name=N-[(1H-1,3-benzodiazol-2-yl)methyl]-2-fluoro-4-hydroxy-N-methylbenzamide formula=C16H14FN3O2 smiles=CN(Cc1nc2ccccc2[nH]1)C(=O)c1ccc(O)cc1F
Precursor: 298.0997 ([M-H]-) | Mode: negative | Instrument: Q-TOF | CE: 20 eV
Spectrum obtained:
TALL (30-100%): 160.0882 [C9H10N3-] 278.0937 [C16H12N3O2-] | MEDIUM (5-30%): 168.0465 [C8H7FNO2-] 298.0991 [C16H13FN3O2-] | SHORT (0-5%): 248.0582 [C15H8N2O2-]
CCS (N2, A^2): 173.5
